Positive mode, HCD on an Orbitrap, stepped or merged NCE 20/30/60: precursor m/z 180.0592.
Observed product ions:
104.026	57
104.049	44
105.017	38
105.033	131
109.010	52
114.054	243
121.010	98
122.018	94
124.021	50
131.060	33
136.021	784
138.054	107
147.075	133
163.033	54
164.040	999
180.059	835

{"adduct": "[M+H]+", "formula": "C8H9N3S", "smiles": "Cn1c(=NN)sc2ccccc21", "name": "Besthorn's hydrazone"}
